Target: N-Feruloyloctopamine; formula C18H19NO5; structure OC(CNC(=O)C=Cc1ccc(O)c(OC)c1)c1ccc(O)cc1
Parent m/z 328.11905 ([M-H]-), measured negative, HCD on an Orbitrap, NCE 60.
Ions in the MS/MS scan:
133.05318:100%
161.02435:87%
133.02937:44%
134.03725:32%
160.01660:25%
132.02148:10%
148.05272:10%
134.06126:7%
93.03442:6%
121.02934:5%
147.04503:4%
190.05109:4%
